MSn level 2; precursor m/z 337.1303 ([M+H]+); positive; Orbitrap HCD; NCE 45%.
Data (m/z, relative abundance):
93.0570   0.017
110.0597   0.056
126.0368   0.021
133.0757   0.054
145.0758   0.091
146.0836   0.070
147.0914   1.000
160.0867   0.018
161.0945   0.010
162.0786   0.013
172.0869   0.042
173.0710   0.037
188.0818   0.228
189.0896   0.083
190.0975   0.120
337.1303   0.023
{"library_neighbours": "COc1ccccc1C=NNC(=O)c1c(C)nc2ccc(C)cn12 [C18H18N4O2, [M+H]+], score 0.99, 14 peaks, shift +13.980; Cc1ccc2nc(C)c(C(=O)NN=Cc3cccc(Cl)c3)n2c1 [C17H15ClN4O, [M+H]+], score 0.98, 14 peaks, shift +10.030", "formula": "C18H16N4O3", "precursor_ion": "C18H17N4O3+", "smiles": "Cc1ccn2c(C(=O)NN=Cc3ccc4c(c3)OCO4)c(C)nc2c1"}
